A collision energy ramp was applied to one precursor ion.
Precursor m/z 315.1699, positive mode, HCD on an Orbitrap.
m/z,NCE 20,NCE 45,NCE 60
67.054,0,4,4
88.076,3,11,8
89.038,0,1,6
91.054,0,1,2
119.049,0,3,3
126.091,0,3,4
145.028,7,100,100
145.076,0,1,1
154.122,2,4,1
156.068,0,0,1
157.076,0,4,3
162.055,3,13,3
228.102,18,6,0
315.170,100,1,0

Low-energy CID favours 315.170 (C18H23N2O3+), whereas high-energy CID favours 145.028 (C9H5O2+).
Adduct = [M+H]+
Formula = C18H22N2O3
Smiles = O=C(NCC1(N2CCOCC2)CCC1)c1cc2ccccc2o1
